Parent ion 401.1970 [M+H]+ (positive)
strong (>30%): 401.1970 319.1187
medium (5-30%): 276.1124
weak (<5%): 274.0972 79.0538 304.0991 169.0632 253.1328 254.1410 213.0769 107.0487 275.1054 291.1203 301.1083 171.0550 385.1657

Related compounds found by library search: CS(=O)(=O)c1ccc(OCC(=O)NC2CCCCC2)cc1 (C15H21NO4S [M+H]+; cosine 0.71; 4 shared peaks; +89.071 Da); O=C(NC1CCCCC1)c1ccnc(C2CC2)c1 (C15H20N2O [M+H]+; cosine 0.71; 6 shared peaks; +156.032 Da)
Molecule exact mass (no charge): 400.1899
Suggest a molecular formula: C24H24N4O2
Key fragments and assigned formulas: 319.1187 C18H15N4O2+; 276.1124 C17H14N3O+; 274.0972 C17H12N3O+
2D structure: Cc1ccc(-n2[nH]c3c(cnc4ccc(C(=O)NC5CCCCC5)cc43)c2=O)cc1
Instrument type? Orbitrap ID-X
Energy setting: NCE 20/60 merged
